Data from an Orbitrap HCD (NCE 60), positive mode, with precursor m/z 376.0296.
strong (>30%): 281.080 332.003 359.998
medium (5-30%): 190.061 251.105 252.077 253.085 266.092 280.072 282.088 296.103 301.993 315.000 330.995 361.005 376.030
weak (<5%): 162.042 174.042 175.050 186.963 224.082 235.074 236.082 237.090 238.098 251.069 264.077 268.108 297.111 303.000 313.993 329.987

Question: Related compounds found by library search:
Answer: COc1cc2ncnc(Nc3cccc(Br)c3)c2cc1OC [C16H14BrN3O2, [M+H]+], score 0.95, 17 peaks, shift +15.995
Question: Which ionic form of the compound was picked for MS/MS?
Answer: [M+H]+
Question: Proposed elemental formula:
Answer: C16H14BrN3O3
Question: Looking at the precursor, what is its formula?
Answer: C16H15BrN3O3+
Question: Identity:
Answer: WHI-P154
Question: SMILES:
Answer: COc1cc2ncnc(Nc3ccc(O)c(Br)c3)c2cc1OC
